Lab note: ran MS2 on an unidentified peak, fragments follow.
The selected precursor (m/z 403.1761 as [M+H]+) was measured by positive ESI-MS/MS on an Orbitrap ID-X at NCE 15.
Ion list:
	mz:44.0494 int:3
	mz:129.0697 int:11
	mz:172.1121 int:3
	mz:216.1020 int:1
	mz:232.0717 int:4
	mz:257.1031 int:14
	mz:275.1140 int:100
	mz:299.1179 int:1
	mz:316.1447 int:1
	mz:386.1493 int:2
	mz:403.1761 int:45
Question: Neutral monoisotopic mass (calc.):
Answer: 402.1692
Question: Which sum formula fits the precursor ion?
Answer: C23H23N4O3+
Question: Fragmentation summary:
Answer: 275.1140 C13H15N4O3+, 257.1031 C13H13N4O2+, 232.0717 C11H10N3O3+, 129.0697 C10H9+
Question: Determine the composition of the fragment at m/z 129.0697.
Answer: C10H9+
Question: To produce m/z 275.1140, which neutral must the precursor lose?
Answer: C10H8
Question: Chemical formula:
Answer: C23H22N4O3
Question: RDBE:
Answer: 15
Question: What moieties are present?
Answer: amide; benzene ring; morpholine; pyrazole
Question: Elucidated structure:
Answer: n1(-c2ccccc2)nc(C(=O)N2CCOC3(CCc4ccccc43)C2)cc1C(N)=O
